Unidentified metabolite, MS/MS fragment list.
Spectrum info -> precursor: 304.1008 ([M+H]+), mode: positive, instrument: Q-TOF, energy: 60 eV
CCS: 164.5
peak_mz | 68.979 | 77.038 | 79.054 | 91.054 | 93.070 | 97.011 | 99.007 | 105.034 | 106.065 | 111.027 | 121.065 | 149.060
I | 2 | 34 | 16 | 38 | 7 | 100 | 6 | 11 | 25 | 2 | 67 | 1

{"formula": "C16H17NO3S", "smiles": "COC(=O)C(NC(=O)CCc1cccs1)c1ccccc1"}
